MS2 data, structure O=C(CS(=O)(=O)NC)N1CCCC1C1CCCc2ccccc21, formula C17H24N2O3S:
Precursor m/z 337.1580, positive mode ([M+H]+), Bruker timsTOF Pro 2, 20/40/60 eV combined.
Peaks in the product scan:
over 30%: 117.0709 [C9H9+] 129.0707 [C10H9+] 131.0866 [C10H11+] 306.1169 [C16H20NO3S+] 337.1590 [C17H25N2O3S+]
5 to 30%: 91.0553 [C7H7+] 128.0629 [C10H8+] 141.0709 [C11H9+] 143.0867 [C11H11+] 185.1333 [C14H17+] 226.1604 [C16H20N+] 242.1551 [C16H20NO+]
